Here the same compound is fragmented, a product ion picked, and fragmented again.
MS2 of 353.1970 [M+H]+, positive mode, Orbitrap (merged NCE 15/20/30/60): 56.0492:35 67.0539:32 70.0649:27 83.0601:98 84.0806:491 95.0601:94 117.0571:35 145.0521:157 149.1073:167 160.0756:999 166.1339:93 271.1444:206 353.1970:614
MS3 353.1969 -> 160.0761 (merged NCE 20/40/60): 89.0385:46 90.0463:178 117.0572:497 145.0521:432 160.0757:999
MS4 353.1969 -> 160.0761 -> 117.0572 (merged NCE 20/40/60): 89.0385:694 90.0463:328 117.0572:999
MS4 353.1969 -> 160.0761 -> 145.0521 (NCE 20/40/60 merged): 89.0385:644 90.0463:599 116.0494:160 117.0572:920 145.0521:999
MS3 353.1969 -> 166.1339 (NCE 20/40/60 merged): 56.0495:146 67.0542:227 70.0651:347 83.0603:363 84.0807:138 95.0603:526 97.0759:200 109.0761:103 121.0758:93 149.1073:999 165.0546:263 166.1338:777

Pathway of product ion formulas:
C20H25N4O2+ -(C10H15N3O)-> C10H10NO+ -(C2H3O)-> C8H7N+
C20H25N4O2+ -(C10H15N3O)-> C10H10NO+ -(CH3)-> C9H7NO+
C20H25N4O2+ -(C11H9NO2)-> C9H16N3+
FORMULA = C20H24N4O2
NAME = 2-(5-methoxy-1H-indol-3-yl)-1-[2-(1-methyl-1H-pyrazol-5-yl)piperidin-1-yl]ethan-1-one
SMILES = COc1ccc2[nH]cc(CC(=O)N3CCCCC3c3ccnn3C)c2c1
